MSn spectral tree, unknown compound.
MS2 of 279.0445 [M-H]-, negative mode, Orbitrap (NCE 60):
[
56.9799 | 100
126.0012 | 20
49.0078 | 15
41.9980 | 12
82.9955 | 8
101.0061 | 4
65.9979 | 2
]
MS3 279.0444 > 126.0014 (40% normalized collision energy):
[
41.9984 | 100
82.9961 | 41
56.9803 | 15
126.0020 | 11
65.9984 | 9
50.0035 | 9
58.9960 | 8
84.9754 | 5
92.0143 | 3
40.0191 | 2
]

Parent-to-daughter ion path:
C12H11N2O4S- -(C7H7NO3)-> C5H4NOS-
Q: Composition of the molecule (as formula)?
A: C12H12N2O4S
Q: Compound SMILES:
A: Cc1noc(C)c1CNC(=O)c1ccc(C(=O)O)s1
